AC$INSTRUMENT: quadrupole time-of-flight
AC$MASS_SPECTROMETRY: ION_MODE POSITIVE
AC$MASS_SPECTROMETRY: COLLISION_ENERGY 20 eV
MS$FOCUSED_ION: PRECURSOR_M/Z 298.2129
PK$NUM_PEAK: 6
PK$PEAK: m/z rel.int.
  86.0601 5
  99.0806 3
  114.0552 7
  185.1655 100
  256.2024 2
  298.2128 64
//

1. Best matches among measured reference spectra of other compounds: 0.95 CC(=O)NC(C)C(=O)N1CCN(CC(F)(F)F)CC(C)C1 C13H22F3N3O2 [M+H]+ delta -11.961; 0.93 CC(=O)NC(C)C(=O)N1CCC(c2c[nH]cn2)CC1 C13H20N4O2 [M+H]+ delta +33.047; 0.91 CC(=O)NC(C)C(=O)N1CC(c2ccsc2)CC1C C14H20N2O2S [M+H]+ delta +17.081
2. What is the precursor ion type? [M+H]+
3. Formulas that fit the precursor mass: C8H27N9OS (-1.0 ppm), C15H27N3O3 (+1.3 ppm), C8H24FN9O2 (+6.5 ppm); 11 CHNOPSFCl formulas within 10 ppm
4. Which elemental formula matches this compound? C15H27N3O3
5. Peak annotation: 185.1655 C10H21N2O+, 114.0552 C5H8NO2+, 86.0601 C4H8NO+
6. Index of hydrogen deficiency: 4
7. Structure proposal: CC(=O)NC(C)C(=O)N1CCN(CC2CCOCC2)CC1
8. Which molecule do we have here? N-(1-{4-[(oxan-4-yl)methyl]piperazin-1-yl}-1-oxopropan-2-yl)acetamide
